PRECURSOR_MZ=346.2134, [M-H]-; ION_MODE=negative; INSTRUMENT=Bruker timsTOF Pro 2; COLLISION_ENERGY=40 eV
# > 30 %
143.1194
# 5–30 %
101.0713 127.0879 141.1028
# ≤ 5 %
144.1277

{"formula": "C19H29N3O3", "fragments": "143.1194 C7H15N2O-; 141.1028 C7H13N2O-; 127.0879 C6H11N2O-; 101.0713 C4H9N2O-", "smiles": "CC(=O)NCCN(C(=O)NC1CC(c2cccc(OC)c2)C1)C(C)C"}
